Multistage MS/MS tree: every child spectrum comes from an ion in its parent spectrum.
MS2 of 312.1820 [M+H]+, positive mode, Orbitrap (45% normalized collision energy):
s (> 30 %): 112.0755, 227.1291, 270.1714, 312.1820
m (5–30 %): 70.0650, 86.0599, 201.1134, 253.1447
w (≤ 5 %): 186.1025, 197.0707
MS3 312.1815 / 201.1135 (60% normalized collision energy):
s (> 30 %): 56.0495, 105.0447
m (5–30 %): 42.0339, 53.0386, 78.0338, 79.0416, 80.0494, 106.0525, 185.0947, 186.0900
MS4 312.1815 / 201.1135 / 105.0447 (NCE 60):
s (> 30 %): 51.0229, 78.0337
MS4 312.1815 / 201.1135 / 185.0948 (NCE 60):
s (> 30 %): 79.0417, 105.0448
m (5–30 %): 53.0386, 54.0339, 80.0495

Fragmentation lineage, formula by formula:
C17H22N5O+, minus C6H9NO gives C11H13N4+, minus C5H8N2 gives C6H5N2+
C17H22N5O+, minus C6H9NO gives C11H13N4+, minus H2N gives C11H11N3+
Which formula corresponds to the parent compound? C17H21N5O
Tentative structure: CCc1cc(N2CCN(C(C)=O)CC2)nc(-c2ccncc2)n1
Molecule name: 1-{4-[6-ethyl-2-(pyridin-4-yl)pyrimidin-4-yl]piperazin-1-yl}ethan-1-one
